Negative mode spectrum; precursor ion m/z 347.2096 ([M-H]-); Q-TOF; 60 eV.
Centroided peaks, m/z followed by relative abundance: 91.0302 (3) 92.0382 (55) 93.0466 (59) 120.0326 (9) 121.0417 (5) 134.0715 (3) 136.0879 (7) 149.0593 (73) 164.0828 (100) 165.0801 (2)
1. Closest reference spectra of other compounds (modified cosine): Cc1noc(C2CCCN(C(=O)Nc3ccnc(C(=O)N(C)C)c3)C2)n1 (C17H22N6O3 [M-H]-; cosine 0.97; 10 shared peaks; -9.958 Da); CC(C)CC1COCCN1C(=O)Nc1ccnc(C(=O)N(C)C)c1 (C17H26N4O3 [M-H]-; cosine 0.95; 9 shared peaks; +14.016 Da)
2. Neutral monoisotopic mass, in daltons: 348.2161
3. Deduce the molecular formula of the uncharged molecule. C18H28N4O3
4. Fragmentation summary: 164.0828 C8H10N3O-, 149.0593 C9H9O2-, 136.0879 C7H10N3-, 121.0417 C6H5N2O-, 120.0326 C6H4N2O-, 93.0466 C5H5N2-, 92.0382 C5H4N2-
5. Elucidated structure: CC(C)C1OCCCC1CNC(=O)Nc1ccnc(C(=O)N(C)C)c1
